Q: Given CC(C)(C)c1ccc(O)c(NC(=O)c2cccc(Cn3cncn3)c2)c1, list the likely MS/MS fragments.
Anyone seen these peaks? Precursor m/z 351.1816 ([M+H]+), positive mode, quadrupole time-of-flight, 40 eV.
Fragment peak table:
# mz;Abund
118.042;1000
226.086;531
90.047;479
186.067;379
209.061;280
181.065;149
89.039;145
198.091;112
158.071;105
208.076;82
225.079;66
153.070;59
180.081;58
197.084;54
249.115;41
131.061;36
